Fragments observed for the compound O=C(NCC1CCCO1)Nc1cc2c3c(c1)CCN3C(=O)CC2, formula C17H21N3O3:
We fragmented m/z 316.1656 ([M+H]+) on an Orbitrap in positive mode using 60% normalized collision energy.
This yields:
big peaks (over 30%) at m/z 102.091 [C5H12NO+], 85.064 [C5H9O+], 67.054 [C5H7+].
mid-size peaks (5 to 30%) at m/z 215.082 [C12H11N2O2+], 84.080 [C5H10N+], 57.070 [C4H9+], 56.049 [C3H6N+], 43.018 [C2H3O+].
